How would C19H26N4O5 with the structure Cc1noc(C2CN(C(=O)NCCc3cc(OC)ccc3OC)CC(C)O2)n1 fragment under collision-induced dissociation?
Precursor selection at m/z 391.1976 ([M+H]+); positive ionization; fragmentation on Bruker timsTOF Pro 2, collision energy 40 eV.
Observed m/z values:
100.0759,1.000 "C5H10NO+" | 184.1085,0.929 "C8H14N3O2+" | 165.0914,0.794 "C10H13O2+" | 150.0678,0.786 "C7H8N3O+" | 83.0246,0.161 "C3H3N2O+" | 72.0814,0.158 "C4H10N+" | 70.0656,0.134 "C4H8N+" | 152.0461,0.110 "C6H6N3O2+" | 210.0878,0.083 "C9H12N3O3+" | 105.0699,0.081 "C8H9+" | 135.0442,0.079 "C8H7O2+" | 115.0506,0.073 "C4H7N2O2+" | 135.0807,0.059 "C9H11O+" | 126.0664,0.054 "C5H8N3O+" | 110.0349,0.038 "C4H4N3O+" | 84.0452,0.033 "C4H6NO+" | 85.0399,0.031 "C3H5N2O+" | 82.0656,0.025 "C5H8N+"
CCS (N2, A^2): 183.8
